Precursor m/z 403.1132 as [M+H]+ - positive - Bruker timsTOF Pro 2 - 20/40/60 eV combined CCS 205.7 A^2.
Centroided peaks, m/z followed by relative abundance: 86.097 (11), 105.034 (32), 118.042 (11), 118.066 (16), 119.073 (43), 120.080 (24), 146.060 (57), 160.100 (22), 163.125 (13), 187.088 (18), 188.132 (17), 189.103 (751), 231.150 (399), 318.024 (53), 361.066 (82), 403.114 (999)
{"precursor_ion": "C19H24BrN4O+", "neutral_losses": "C3H6 (propene) to 361.066", "formula": "C19H23BrN4O", "rdbe": "10", "groups": "amide; tertiary amine; aniline nitrogen; benzene ring; pyridine; piperazine; aryl bromide", "smiles": "CC(C)N1CCN(c2ccc(C(=O)Nc3cncc(Br)c3)cc2)CC1"}
